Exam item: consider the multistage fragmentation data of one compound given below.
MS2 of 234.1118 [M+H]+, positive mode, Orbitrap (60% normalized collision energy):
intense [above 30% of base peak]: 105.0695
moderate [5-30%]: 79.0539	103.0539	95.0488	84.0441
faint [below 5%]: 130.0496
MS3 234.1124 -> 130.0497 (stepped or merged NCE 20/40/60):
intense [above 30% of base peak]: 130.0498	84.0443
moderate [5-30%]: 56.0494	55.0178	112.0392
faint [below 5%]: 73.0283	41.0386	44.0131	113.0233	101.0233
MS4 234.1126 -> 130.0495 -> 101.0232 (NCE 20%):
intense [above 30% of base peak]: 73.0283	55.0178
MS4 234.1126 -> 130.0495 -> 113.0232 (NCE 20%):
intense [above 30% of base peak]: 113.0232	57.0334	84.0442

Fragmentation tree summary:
C13H16NO3+ -(C8H8)-> C5H8NO3+ -(CH3N)-> C4H5O3+
C13H16NO3+ -(C8H8)-> C5H8NO3+ -(H3N)-> C5H5O3+
Question: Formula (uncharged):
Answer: C13H15NO3
Question: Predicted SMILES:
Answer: CC(c1ccccc1)N1CC(C(=O)O)CC1=O
